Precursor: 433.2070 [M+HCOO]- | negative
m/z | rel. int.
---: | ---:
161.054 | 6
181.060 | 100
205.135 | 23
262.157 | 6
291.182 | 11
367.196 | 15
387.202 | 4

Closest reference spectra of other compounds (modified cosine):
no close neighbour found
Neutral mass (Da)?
388.2086
Formulas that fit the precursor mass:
C18H27F3N4O2 (+0.5 ppm), C20H31ClF2N2O (-1.3 ppm), C23H30ClFN2 (+1.7 ppm), C16H35ClFN2O3P (+7.8 ppm); 69 CHNOPSFCl formulas within 10 ppm
Chemical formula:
C18H27F3N4O2
Determine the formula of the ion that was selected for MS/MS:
C19H28F3N4O4-
Note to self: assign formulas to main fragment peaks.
387.202 C18H26F3N4O2-, 367.196 C18H25F2N4O2-, 291.182 C15H23N4O2-, 205.135 C12H17N2O-, 181.060 C6H8F3N2O-
Candidate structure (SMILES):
NC1(CNC(=O)N2CC(=O)N(CCC(F)(F)F)C2)C2CC3CC(C2)CC1C3
Instrument:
Bruker timsTOF Pro 2
CE:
40 eV
CCS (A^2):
200.6
